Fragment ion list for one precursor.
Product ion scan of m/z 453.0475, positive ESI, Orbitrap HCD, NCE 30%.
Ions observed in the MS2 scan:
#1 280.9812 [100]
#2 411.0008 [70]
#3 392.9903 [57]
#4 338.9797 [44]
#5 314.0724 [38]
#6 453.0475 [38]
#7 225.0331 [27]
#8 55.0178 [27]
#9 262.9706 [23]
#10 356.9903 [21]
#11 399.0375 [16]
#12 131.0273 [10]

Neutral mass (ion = [M+H]+): 453.0475 - 1.0073 = 452.0402 Da.
Allowing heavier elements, C19H21BrN2O4S fits at -0.7 ppm (RDBE 10).
Peak-by-peak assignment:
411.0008 C16H16BrN2O4S+, loss of propene (C3H6)
392.9903 C16H14BrN2O3S+, loss of C3H8O
338.9797 C13H12BrN2O2S+, loss of C6H10O2
314.0724 C16H14N2O3S+, loss of C3H8BrO
280.9812 C12H10BrO3+, loss of C7H12N2OS
225.0331 C9H9N2O3S+, loss of C10H13BrO
55.0178 C3H3O+, loss of C16H19BrN2O3S
Annotated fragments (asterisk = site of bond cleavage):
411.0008 *OC(=O)C1=C(C)N=C2SCCC(=O)N2C1c1cc(Br)ccc1OC
392.9903 *C(=O)C1=C(C)N=C2SCCC(=O)N2C1c1cc(Br)ccc1OC
314.0724 *C(=O)C1=C(C)N=C2SCCC(=O)N2C1c1cc(*)ccc1OC
225.0331 *OC(=O)C1=C(C)N=C2SCCC(=O)N2C1*
So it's COc1ccc(Br)cc1C1C(C(=O)OC(C)C)=C(C)N=C2SCCC(=O)N21, which fits C19H21BrN2O4S.
